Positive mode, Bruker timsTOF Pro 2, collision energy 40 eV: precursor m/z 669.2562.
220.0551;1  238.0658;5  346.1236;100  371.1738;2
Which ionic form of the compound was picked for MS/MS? [2M+Na]+. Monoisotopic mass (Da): 323.1333. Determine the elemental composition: C17H19F2NO3.
